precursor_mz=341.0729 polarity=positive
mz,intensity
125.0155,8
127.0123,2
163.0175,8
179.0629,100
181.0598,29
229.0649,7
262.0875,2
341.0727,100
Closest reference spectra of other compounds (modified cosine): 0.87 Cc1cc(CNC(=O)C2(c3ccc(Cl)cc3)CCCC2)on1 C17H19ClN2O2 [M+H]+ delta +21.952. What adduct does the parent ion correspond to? [M+H]+. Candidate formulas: C15H17ClN2O3S (+2.3 ppm), C11H21N2O4PS2 (-7.1 ppm), C13H16F3O5P (-9.2 ppm); 118 CHNOPSFCl formulas within 10 ppm. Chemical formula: C15H17ClN2O3S. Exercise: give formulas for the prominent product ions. 179.0629 C11H12Cl+, 163.0175 C4H7N2O3S+, 125.0155 C7H6Cl+. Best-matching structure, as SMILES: CS(=O)(=O)Cc1noc(C2(c3ccc(Cl)cc3)CCCC2)n1. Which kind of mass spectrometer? Bruker timsTOF Pro 2. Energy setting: 20 eV. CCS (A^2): 174.7.
